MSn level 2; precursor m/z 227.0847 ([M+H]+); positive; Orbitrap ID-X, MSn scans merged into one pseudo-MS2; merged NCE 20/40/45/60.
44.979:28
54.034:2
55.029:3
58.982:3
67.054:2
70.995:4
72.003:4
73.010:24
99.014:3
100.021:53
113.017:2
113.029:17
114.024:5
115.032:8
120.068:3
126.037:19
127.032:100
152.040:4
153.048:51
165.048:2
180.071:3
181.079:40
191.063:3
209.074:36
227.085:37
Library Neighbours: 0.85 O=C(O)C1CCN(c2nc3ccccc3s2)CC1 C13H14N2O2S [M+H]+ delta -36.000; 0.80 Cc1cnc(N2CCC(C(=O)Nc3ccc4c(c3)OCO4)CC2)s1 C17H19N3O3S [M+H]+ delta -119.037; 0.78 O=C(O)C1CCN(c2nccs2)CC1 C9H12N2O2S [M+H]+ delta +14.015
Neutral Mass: 226.0776
Formula: C10H14N2O2S
Fragments: 153.048 C7H9N2S+; 127.032 C5H7N2S+; 100.021 C4H6NS+
Rdbe: 5
Groups: carboxylic acid; piperidine; thiazole
Smiles: Cc1csc(N2CCC(C(=O)O)CC2)n1
